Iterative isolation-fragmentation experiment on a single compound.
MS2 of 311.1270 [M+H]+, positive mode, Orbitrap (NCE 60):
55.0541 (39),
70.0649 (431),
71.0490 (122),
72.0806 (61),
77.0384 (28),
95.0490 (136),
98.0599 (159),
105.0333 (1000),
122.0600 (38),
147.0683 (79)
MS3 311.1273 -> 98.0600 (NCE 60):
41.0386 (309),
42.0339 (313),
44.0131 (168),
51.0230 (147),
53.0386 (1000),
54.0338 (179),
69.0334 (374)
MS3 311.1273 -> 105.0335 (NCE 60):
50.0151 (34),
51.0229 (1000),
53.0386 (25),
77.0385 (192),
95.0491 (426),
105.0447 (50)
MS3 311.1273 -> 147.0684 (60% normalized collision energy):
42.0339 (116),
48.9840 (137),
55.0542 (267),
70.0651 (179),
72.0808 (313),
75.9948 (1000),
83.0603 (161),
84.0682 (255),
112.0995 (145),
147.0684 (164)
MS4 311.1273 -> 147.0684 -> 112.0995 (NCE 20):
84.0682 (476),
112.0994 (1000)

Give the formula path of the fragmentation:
C14H20ClN4O2+ -(C9H12ClN3O)-> C5H8NO+
C14H20ClN4O2+ -(C7H15ClN4O)-> C7H5O+
C14H20ClN4O2+ -(C8H8N2O2)-> C6H12ClN2+ -(Cl)-> C6H12N2+
Q: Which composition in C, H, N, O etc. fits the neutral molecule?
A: C14H19ClN4O2
Q: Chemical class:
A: Benzoic acids and derivatives
Q: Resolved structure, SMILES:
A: NC(=O)C(CCCN=C(N)CCl)NC(=O)c1ccccc1
Q: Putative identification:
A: Cl-amidine
